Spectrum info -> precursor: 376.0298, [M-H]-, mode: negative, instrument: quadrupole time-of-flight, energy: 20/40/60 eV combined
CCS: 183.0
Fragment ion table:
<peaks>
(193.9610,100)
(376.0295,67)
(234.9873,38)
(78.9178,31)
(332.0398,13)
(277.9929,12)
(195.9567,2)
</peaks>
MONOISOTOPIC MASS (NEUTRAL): 377.0375. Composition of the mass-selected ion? C16H15BrN3O3-. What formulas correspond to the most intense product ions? 332.0398 C15H15BrN3O-; 277.9929 C11H9BrN3O-; 234.9873 C10H8BrN2-; 78.9178 Br-. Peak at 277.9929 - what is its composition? C11H9BrN3O-. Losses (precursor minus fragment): CO2 (carbon dioxide) to 332.0398. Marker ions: 78.9178 = bromide. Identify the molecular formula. C16H16BrN3O3. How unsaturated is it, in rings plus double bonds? 10. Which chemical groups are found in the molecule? carboxylic acid, amide, benzene ring, pyrrolidine, pyrazole, aryl bromide. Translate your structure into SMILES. Cc1cc(C(=O)N2CCC(C(=O)O)C2)nn1-c1ccc(Br)cc1.
